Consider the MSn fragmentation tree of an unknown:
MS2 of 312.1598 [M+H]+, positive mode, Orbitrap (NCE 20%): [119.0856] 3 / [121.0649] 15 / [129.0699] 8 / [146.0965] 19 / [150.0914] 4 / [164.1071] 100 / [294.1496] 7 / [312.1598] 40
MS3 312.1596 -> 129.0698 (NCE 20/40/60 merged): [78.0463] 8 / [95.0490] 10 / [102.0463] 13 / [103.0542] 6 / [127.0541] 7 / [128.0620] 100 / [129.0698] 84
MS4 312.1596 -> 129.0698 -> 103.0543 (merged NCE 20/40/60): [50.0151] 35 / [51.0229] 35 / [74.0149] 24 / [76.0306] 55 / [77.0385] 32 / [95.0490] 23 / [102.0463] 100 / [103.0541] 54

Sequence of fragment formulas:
C19H22NO3+ -(C9H13NO3)-> C10H9+ -(C2H2)-> C8H7+
{"formula": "C19H21NO3", "smiles": "COc1ccc(CC(=O)NCC2Cc3ccccc3CO2)cc1"}
